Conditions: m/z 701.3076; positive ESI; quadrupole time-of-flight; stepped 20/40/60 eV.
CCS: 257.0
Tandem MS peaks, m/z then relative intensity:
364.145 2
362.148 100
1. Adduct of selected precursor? [2M+Na]+
2. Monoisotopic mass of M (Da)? 339.1583
3. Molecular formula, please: C19H21N3O3
